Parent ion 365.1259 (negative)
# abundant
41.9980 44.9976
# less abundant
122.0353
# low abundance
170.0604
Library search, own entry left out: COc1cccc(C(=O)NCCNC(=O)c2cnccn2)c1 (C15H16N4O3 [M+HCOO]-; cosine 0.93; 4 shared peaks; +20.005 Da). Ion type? [M+HCOO]-. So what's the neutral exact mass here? 320.1273. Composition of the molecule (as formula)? C18H16N4O2. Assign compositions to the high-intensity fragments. 170.0604 C11H8NO-, 41.9980 CNO-. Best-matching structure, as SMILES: O=C(NCCNC(=O)c1cnccn1)c1ccc2ccccc2c1. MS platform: Orbitrap ID-X. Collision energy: NCE 60%.
